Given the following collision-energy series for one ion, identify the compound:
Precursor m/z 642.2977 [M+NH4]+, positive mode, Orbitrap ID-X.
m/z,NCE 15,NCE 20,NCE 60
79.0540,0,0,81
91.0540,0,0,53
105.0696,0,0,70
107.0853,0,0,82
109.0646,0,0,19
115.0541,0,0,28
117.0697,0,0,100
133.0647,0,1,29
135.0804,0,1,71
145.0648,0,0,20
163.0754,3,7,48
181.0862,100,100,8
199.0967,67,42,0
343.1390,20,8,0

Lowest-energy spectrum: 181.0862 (C10H13O3+) on top. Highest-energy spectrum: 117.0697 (C9H9+) on top.
fragments	343.1390 C16H23O8+, 199.0967 C10H15O4+, 181.0862 C10H13O3+, 163.0754 C10H11O2+, 145.0648 C10H9O+, 135.0804 C9H11O+, 133.0647 C9H9O+, 117.0697 C9H9+
formula	C27H44O16
class	Lipids and lipid-like molecules > Prenol lipids > Terpene glycosides
name	Kanokoside D
smiles	C1(O)C(O)C(COC2OC(CO)C(O)C(O)C2O)OC(OCC2=COC(OC(=O)CC(C)C)C3C2CC(O)C3CO)C1O
main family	Caprifoliaceae
